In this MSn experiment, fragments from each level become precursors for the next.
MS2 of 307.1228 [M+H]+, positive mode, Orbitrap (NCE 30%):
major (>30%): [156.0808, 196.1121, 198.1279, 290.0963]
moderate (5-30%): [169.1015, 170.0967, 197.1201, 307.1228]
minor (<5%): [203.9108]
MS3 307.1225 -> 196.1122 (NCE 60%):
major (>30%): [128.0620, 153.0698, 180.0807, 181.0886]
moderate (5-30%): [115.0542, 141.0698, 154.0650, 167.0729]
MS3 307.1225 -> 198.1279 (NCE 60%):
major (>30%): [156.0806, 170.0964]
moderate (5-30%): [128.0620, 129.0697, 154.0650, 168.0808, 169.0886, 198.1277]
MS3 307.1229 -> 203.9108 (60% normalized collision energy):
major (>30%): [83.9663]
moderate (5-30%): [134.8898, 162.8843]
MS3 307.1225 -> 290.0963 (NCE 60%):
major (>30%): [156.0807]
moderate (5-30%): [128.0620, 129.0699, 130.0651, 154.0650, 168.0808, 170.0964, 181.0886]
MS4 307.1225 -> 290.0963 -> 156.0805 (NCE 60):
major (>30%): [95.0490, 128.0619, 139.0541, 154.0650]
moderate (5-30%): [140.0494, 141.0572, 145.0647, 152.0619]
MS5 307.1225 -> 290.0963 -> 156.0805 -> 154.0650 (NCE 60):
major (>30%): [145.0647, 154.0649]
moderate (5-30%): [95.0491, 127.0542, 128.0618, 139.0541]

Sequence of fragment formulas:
C14H19N4O2S+ -(H3N)-> C14H16N3O2S+
What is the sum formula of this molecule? C14H18N4O2S. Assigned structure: NS(=O)(=O)CCc1cn(-c2cccc3c2CCCC3)nn1.
